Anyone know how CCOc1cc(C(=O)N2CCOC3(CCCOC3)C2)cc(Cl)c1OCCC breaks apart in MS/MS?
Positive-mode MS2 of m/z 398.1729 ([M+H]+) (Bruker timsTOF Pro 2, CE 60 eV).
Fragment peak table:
170.9856 100
142.9903 29
199.0165 27 C9H8ClO3+
107.0136 10 C6H3O2+
97.0656 7 C6H9O+
114.9952 5
79.0188 4 C5H3O+
Collision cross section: 197.3
